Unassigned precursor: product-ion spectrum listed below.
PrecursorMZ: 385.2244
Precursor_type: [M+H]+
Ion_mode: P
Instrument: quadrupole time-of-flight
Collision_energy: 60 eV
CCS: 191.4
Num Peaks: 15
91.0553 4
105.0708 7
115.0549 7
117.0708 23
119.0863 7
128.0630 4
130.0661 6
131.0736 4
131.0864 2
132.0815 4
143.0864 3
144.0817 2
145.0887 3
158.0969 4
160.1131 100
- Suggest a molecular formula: C21H28N4O3
- Report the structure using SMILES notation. CC(C(=O)N1CCC(C2(C)NC(=O)NC2=O)CC1)N1CCc2ccccc2C1
